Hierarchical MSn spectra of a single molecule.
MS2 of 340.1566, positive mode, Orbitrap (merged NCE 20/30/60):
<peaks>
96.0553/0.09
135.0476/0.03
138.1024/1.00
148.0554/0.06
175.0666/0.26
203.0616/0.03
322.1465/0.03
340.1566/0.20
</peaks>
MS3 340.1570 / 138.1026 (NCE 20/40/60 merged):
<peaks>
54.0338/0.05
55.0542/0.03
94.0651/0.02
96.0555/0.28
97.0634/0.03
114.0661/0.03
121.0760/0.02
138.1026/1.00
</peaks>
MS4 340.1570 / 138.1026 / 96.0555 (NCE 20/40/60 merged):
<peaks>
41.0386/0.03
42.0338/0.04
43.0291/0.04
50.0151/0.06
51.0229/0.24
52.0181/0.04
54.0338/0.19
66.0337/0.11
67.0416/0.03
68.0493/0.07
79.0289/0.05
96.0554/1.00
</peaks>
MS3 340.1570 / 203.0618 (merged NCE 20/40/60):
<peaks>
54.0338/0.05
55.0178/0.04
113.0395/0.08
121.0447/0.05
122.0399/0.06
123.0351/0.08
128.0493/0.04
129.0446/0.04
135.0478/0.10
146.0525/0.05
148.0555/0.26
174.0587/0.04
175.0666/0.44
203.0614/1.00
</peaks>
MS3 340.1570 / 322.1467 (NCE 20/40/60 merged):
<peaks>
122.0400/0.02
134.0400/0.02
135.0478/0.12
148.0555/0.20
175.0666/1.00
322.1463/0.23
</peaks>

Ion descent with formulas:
C18H19FN5O+, minus C11H7FN2O gives C7H12N3+, minus C3H6 gives C4H6N3+
C18H19FN5O+, minus C7H11N3 gives C11H8FN2O+
C18H19FN5O+, minus H2O gives C18H17FN5+
- Ion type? [M+H]+
- Which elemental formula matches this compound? C18H18FN5O
- Annotation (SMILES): O=C(Cc1ccn(-c2ccc(F)cc2)n1)Nc1cc2n(n1)CCCC2
